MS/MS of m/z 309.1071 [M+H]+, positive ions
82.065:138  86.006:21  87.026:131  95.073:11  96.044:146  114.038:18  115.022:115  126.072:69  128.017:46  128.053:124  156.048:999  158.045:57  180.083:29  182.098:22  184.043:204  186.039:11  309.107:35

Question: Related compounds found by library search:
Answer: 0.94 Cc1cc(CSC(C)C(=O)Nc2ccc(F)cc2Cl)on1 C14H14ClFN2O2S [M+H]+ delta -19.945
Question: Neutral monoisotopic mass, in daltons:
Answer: 308.0995
Question: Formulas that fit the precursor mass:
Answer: C15H17FN2O2S (+1.1 ppm), C10H12F4N6O (-3.4 ppm), C10H12N8O4 (+5.4 ppm); 53 CHNOPSFCl formulas within 10 ppm
Question: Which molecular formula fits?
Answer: C15H17FN2O2S
Question: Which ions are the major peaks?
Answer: 184.043 C8H10NO2S+; 128.053 C6H10NS+; 128.017 C5H6NOS+; 126.072 C7H9FN+; 96.044 C5H6NO+; 87.026 C4H7S+
Question: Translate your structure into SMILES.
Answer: Cc1cc(CSC(C)C(=O)Nc2ccc(C)c(F)c2)on1
Question: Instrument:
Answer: Bruker timsTOF Pro 2
Question: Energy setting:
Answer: 20 eV
Question: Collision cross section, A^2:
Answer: 166.5
